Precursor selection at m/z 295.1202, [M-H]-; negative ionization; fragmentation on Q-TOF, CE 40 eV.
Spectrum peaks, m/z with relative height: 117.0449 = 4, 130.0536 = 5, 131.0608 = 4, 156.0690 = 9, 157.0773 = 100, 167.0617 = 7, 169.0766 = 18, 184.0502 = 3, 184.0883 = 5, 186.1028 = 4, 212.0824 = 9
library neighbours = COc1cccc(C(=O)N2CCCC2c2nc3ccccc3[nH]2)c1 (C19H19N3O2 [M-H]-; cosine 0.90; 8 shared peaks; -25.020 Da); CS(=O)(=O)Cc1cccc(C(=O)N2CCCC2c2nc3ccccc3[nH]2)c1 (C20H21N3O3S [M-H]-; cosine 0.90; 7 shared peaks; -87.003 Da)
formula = C16H16N4O2
smiles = c1c(C)noc1C(=O)N1CCCC1c1nc2ccccc2[nH]1
name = 2-[1-(3-methyl-1,2-oxazole-5-carbonyl)pyrrolidin-2-yl]-1H-1,3-benzodiazole
